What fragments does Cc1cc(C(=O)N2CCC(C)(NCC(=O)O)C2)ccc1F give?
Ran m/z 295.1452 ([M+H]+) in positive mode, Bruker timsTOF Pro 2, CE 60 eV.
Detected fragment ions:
HIGH (>30%): 109.0453 | MID (5-30%): 83.0293 137.0402 | LOW (<5%): 89.0388
